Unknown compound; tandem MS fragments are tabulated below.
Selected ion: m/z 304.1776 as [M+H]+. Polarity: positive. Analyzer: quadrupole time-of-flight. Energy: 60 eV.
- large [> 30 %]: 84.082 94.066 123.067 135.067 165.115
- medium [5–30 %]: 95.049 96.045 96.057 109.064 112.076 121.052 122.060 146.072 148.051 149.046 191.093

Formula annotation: C15H21N5O2. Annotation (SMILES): c1(N2CCCC2)ncncc1NC(=O)C1CCN(C)C(=O)C1.
